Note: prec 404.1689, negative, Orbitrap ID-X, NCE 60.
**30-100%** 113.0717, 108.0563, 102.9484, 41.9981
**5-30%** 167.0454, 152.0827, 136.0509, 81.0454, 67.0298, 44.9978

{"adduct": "[M-H]-", "neutral_mass": "405.1761", "formula": "C17H23N7O5", "fragments": "167.0454 C7H7N2O3-; 152.0827 C7H10N3O-; 136.0509 C6H6N3O-; 113.0717 C5H9N2O-; 108.0563 C5H6N3-; 81.0454 C4H5N2-; 67.0298 C3H3N2-; 41.9981 CNO-", "diagnostic_ions": "41.9981 = cyanate", "class": "Organic acids and derivatives > Carboxylic acids and derivatives > Amino acids, peptides, and analogues", "smiles": "CN1C(=O)CC(C(=O)NC(Cc2cnc[nH]2)C(=O)N2CCCC2C(N)=O)NC1=O", "name": "Taltirelin"}
